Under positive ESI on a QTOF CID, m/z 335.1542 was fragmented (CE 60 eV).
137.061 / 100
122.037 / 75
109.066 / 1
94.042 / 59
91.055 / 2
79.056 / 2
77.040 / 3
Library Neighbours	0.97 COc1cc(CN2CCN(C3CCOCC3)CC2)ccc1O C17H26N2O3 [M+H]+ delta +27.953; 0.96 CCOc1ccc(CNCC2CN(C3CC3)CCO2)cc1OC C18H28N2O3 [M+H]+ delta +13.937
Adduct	[M+H]+
Candidate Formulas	C16H22N4O2S (+1.7 ppm), C11H22F4N4OS (+5.6 ppm), C12H22N4O7 (-5.8 ppm), C13H23F5N2S (-9.8 ppm), C12H26Cl2F2N4 (-10.0 ppm); 55 CHNOPSFCl formulas within 10 ppm
Formula	C16H22N4O2S
Diagnostic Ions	91.055 = benzyl/tropylium, 77.040 = phenyl
Smiles	COc1ccc(CNC2CCN(c3nnc(C)s3)CC2)cc1O
